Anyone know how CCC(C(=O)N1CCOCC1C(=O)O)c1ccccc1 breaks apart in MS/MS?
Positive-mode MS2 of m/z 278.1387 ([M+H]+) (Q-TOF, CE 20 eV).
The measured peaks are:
Product m/z	Relative intensity (%)	Ion
86.0604	17	C4H8NO+
91.0545	48	C7H7+
119.0858	100	C9H11+
132.0655	60	C5H10NO3+
